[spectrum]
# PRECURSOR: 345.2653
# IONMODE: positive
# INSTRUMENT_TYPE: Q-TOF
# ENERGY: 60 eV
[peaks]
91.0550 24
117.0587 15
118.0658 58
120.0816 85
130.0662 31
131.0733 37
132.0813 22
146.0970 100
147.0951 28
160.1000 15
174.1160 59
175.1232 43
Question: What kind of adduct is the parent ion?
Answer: [M+H]+
Question: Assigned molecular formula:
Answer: C20H32N4O
Question: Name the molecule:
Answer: 1-{4-[2-({[(1-methylpiperidin-3-yl)methyl]amino}methyl)phenyl]piperazin-1-yl}ethan-1-one
Question: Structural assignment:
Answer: CC(=O)N1CCN(c2ccccc2CNCC2CCCN(C)C2)CC1
